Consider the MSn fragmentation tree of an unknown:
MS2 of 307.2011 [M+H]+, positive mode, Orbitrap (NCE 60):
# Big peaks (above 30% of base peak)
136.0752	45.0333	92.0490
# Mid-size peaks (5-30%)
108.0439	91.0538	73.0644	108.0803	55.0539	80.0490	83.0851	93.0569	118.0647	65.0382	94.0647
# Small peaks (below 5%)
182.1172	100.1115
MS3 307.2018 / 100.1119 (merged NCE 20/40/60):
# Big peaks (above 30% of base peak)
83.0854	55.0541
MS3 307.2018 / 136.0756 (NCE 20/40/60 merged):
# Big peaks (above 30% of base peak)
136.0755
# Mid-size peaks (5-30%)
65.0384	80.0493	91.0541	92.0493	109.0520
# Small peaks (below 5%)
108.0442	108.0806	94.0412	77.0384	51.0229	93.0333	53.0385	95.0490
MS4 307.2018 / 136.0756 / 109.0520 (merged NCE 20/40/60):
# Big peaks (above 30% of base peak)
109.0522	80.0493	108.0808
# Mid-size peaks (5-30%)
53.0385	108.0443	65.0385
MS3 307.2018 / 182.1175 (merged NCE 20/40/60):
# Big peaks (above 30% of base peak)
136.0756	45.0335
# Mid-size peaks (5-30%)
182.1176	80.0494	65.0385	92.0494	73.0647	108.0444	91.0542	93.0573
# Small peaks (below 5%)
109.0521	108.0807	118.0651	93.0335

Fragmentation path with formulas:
C17H27N2O3+, minus C11H13NO3 gives C6H14N+
C17H27N2O3+, minus C9H17NO2 gives C8H10NO+, minus C2H3 gives C6H7NO+
C17H27N2O3+, minus C7H11NO gives C10H16NO2+
formula: C17H26N2O3
name: N-cyclohexyl-N'-[2-(2-ethoxyethoxy)phenyl]urea
smiles: C1CCCC(NC(=O)Nc2ccccc2OCCOCC)C1
